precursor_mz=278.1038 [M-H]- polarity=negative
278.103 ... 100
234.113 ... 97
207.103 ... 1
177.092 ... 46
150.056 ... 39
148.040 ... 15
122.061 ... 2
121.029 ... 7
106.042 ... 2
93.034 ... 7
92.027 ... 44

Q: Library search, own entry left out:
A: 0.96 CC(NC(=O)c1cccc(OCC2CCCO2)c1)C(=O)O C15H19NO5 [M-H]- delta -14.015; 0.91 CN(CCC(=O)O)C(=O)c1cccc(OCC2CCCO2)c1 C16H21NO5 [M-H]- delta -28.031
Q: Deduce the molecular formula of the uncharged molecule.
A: C14H17NO5
Q: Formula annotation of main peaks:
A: 234.113 C13H16NO3-; 177.092 C11H13O2-; 150.056 C8H8NO2-; 148.040 C8H6NO2-; 92.027 C6H4O-
Q: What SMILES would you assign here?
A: O=C(O)CNC(=O)c1cccc(OCC2CCCO2)c1
Q: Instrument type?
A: Bruker timsTOF Pro 2
Q: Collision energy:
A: 20/40/60 eV combined
Q: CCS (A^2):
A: 171.5
